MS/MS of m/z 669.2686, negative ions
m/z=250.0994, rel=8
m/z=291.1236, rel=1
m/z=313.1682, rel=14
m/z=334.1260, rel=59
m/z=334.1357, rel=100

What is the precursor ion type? [2M-H]-. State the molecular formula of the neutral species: C18H17N5O2. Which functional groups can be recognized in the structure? amide, benzene ring, pyridine, pyrazole. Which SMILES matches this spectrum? Cc1cc(C(=O)Nc2ccc(C(=O)NCc3ccncc3)cc2)[nH]n1. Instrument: Bruker timsTOF Pro 2. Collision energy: stepped 20/40/60 eV. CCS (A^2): 264.4.
